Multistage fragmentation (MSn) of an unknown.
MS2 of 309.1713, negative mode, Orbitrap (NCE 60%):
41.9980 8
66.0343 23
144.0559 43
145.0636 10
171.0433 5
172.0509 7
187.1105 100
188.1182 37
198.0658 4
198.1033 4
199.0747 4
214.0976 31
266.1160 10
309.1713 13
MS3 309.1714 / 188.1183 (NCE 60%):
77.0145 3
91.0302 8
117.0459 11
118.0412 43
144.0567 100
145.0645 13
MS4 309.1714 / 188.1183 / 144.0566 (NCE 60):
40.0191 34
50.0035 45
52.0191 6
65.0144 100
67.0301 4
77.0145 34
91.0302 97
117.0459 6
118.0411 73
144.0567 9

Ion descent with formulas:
C18H21N4O-, minus C7H7NO gives C11H14N3-, minus C3H8 gives C8H6N3-
Precursor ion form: [M-H]-. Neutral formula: C18H22N4O. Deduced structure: CC(C)Cc1nc2ccc(NC(=O)C(C)n3cccc3)cc2[nH]1.
